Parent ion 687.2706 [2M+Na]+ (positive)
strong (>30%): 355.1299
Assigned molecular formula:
C17H21ClN4O
What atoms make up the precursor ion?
C34H42Cl2N8NaO2+
MS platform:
Bruker timsTOF Pro 2
Collision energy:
60 eV
CCS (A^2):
280.2
